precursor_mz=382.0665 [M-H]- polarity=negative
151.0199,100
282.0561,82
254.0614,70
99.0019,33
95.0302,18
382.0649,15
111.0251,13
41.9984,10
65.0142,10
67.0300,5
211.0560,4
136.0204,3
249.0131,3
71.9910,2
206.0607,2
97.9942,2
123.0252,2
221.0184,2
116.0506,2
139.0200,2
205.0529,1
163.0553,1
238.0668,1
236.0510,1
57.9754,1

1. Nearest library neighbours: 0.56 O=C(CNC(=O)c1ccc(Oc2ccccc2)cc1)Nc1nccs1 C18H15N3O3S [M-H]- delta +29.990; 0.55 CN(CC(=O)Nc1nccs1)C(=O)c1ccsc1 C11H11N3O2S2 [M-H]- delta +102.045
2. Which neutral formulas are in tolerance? C19H14FN3O3S (-0.6 ppm), C12H14N7O6P (-1.4 ppm), C20H7F2N7 (+1.8 ppm), C12H17ClF2N5O3P (+3.2 ppm), C10H23ClFN3O5S2 (-3.6 ppm); 83 CHNOPSFCl formulas within 5 ppm
3. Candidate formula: C19H14FN3O3S
4. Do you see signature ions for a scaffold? 41.9984 = cyanate
5. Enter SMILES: O=C(Nc1nccs1)C(c1cc(F)ccc1O)N1Cc2ccccc2C1=O
6. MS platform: Orbitrap ID-X, MSn scans merged into one pseudo-MS2
7. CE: NCE 15/20/40/60 merged
